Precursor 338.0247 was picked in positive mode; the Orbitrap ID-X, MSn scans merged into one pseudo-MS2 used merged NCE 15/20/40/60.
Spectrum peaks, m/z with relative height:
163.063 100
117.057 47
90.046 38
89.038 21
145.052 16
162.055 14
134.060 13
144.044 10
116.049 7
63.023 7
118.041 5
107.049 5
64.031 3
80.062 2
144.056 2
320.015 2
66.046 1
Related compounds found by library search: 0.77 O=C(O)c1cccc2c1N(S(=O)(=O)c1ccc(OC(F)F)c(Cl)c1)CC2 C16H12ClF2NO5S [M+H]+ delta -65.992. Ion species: [M+H]+. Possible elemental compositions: C15H12ClNO4S (-0.4 ppm), C10H9F2N3O6S (-1.7 ppm), C10H13Cl2N5O2S (+2.1 ppm), C16H7F4NOS (-3.0 ppm), C18H5F2NO4 (-3.7 ppm); 51 CHNOPSFCl formulas within 5 ppm. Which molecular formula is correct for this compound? C15H12ClNO4S. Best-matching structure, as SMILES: O=C(O)c1cccc2c1N(S(=O)(=O)c1ccccc1Cl)CC2.
